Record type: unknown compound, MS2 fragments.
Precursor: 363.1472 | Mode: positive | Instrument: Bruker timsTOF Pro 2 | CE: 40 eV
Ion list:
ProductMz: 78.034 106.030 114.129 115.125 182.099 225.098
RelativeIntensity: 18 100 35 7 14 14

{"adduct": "[M+H-H2O]+", "formula": "C20H20N4O4", "smiles": "CC1CCN(C(=O)c2ccc3c(=O)n(C)c(=O)n(C)c3n2)c2c(O)cccc21"}
